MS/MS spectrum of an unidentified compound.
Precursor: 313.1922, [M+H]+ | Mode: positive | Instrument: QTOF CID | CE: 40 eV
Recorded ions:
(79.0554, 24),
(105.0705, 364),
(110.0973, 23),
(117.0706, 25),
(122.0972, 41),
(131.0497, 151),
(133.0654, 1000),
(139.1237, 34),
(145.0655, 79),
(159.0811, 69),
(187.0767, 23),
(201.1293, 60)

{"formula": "C19H24N2O2", "smiles": "C1(CC(=O)N(CCC#N)C(C)C2CC2)CCOc2ccccc21"}
